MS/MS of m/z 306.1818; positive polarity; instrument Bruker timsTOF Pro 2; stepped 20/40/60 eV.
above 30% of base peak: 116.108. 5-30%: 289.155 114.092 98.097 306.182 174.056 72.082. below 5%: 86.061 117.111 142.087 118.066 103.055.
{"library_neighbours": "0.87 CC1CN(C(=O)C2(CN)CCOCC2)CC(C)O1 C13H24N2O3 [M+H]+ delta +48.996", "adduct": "[M+H]+", "formula": "C16H23N3O3", "smiles": "C(N)(=O)c1cccc(CCNC(=O)N2CCCOC(C)C2)c1"}
